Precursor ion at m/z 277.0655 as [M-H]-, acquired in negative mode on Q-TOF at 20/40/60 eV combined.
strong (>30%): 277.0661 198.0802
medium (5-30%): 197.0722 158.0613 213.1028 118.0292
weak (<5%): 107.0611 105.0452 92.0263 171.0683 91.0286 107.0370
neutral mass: 278.0725
precursor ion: C13H13N2O3S-
fragments: 107.0611 C6H7N2-
formula: C13H14N2O3S
rdbe: 8
groups: methoxy; aniline nitrogen; sulfonamide; benzene ring; pyridine
smiles: c1c(C)ccnc1NS(=O)(=O)c1ccc(OC)cc1
